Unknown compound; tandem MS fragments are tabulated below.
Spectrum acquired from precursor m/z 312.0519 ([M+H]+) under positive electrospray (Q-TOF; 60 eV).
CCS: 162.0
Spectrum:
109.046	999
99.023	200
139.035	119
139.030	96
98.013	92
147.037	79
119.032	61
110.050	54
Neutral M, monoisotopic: 311.0439. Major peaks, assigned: 139.035 C8H5F2+. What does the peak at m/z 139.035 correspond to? C8H5F2+. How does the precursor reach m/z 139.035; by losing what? C3H8FNO4S. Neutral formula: C11H12F3NO4S. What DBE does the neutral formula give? 5. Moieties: carboxylic acid; sulfonamide; benzene ring; trifluoromethyl. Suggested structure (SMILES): CC(NS(=O)(=O)c1ccc(CC(F)(F)F)cc1)C(=O)O.
